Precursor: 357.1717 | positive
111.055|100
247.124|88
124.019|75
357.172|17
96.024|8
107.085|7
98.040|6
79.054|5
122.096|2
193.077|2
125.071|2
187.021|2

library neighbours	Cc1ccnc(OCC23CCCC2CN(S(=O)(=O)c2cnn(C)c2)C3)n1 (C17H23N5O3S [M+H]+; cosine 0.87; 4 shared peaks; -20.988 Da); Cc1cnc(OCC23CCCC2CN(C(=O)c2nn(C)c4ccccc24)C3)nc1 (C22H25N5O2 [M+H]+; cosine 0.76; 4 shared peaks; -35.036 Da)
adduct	[M+H]+
neutral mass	356.1649
candidate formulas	C19H21FN4O2 (-1.2 ppm), C11H23ClF2N8O (-2.0 ppm), C18H25FO6 (+2.5 ppm), C13H27Cl2FN6 (-3.9 ppm), C16H22F2N4O3 (-4.4 ppm); 32 CHNOPSFCl formulas within 5 ppm
formula	C19H21FN4O2
precursor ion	C19H22FN4O2+
smiles	Cc1cnc(OCC23CCCC2CN(C(=O)c2ccncc2F)C3)nc1
instrument	Orbitrap ID-X
collision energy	stepped or merged NCE 20/30/60
